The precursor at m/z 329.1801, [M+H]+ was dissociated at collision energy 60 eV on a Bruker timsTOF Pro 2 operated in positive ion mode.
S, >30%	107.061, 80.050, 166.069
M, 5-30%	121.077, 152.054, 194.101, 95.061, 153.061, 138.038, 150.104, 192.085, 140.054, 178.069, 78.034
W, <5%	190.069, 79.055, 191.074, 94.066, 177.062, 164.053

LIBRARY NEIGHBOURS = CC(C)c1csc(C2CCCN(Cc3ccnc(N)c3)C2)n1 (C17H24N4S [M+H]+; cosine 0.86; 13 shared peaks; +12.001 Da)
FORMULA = C18H24N4S
FRAGMENTS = 166.069 C9H12NS+; 152.054 C8H10NS+; 121.077 C7H9N2+; 107.061 C6H7N2+; 80.050 C5H6N+
SMILES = Nc1cc(CN2CCCC(c3nc4c(s3)CCCC4)C2)ccn1
NAME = 4-{[3-(4,5,6,7-tetrahydro-1,3-benzothiazol-2-yl)piperidin-1-yl]methyl}pyridin-2-amine
